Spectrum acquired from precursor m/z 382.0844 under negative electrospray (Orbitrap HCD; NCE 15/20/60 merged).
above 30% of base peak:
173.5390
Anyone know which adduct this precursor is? [M+Cl]-. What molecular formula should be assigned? C16H18ClN5O2. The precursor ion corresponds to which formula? C16H18Cl2N5O2-.
